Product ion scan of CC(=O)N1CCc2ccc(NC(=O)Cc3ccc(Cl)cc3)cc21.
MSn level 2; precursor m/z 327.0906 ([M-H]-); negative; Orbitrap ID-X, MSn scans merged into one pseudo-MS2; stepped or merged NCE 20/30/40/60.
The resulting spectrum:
major: 125.016 [C7H6Cl-]; 327.091 [C18H16ClN2O2-]
moderate: 44.998; 150.995 [C8H4ClO-]
